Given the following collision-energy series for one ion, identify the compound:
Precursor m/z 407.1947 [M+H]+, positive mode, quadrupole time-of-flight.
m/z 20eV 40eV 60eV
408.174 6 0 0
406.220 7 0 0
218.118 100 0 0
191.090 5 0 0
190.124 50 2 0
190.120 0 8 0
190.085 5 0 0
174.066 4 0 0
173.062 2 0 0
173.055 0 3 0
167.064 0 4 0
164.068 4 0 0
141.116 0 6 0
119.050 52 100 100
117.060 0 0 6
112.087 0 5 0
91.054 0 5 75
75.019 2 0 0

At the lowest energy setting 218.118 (C13H16NO2+) is the base peak; at the highest, 119.050 (C8H7O+) is.
fragments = 218.118 C13H16NO2+, 119.050 C8H7O+, 91.054 C7H7+
formula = C22H25F3N2O2
smiles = Cc1ccccc1C(=O)NC(C(=O)NC(C)c1ccc(C(F)(F)F)cc1)C(C)C
